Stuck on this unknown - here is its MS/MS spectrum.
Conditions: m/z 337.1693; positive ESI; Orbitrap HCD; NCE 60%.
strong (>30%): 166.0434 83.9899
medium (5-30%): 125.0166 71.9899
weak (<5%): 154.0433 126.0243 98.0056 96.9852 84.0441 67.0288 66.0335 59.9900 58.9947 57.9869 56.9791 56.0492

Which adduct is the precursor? [M+H]+
Formula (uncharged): C16H24N4O2S
Identify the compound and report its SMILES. C1(NCc2c(C)nc3sc(C)nn23)CCOC2(CCOCC2)C1
